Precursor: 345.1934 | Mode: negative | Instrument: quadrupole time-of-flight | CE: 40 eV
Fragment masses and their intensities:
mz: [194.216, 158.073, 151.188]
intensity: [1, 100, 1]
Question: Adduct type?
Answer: [M-H]-
Question: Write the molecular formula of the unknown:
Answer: C18H26N4O3
Question: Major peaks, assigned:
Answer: 158.073 C9H8N3-
Question: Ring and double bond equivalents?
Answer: 8
Question: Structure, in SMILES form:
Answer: c1(NC(=O)NC(CO)CCOC)cc(-c2ccccc2)nn1C(C)C
